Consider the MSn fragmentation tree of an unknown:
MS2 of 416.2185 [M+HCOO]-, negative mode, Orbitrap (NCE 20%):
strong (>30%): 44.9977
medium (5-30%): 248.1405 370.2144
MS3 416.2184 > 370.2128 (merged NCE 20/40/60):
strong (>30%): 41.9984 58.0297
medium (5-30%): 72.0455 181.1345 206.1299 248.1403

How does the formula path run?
C22H30N3O5- -(CH2O2)-> C21H28N3O3-
{"formula": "C21H29N3O3", "smiles": "CC(=O)NCC12CC(C(=O)NCCc3ccccc3)(C1)C1(CCNCC1)O2"}
